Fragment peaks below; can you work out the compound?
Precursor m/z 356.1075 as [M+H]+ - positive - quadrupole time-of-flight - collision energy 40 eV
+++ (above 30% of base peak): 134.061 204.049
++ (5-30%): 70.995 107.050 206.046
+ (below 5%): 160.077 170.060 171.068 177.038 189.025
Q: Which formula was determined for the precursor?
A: C18H18N3O3S+
Q: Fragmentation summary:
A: 204.049 C11H10NOS+; 107.050 C7H7O+
Q: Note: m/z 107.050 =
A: C7H7O+
Q: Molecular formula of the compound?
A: C18H17N3O3S
Q: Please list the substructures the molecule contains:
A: amide, methoxy, benzene ring, pyridine, thiazole
Q: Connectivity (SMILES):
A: CNC(=O)c1ccc(=O)n(Cc2csc(-c3ccccc3OC)n2)c1
